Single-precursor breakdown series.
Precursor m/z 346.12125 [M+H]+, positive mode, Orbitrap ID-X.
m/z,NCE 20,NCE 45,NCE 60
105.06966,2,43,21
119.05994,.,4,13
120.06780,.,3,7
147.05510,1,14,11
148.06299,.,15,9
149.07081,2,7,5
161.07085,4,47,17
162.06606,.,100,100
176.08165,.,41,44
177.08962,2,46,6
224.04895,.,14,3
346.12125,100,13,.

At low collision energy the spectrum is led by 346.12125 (C17H20N3O3S+); at high energy, 162.06606 (C8H8N3O+) takes over.
formula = C17H19N3O3S
smiles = Cc1cccc(CS(=O)(=O)NCc2ccc(-c3ccnn3C)o2)c1
